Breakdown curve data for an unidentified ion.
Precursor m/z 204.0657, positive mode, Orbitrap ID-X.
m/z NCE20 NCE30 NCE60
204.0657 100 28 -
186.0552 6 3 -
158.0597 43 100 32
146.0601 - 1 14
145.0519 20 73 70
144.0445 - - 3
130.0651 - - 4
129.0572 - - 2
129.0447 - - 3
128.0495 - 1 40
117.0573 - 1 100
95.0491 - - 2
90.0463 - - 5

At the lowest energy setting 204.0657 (C11H10NO3+) is the base peak; at the highest, 117.0573 (C8H7N+) is.
adduct	[M+H]+
formula	C11H9NO3
smiles	O=C(O)COc1cccc2cccnc12
